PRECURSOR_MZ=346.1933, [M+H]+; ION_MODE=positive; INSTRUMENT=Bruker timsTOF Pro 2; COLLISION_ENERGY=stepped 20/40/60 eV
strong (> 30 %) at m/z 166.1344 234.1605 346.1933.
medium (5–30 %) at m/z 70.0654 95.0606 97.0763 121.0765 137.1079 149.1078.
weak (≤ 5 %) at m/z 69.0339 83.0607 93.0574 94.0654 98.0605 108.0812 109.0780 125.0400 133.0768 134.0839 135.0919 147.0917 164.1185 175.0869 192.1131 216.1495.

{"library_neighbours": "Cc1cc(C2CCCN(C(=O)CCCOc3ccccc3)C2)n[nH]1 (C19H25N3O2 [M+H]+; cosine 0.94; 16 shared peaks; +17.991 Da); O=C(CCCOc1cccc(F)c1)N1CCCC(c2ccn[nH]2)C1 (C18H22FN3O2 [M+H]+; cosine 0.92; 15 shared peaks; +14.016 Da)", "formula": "C19H24FN3O2", "name": "4-(3-fluorophenoxy)-1-[3-(5-methyl-1H-pyrazol-3-yl)piperidin-1-yl]butan-1-one", "smiles": "Cc1cc(C2CCCN(C(=O)CCCOc3cccc(F)c3)C2)n[nH]1"}
